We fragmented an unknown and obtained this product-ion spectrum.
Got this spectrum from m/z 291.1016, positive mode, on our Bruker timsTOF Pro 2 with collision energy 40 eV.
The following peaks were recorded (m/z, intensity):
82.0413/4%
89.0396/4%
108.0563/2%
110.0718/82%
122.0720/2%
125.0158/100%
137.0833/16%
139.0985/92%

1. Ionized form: [M+H]+
2. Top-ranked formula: C14H15ClN4O
3. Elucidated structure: c1(Cl)ccc(CC(=O)N2CCC(c3nnc[nH]3)C2)cc1
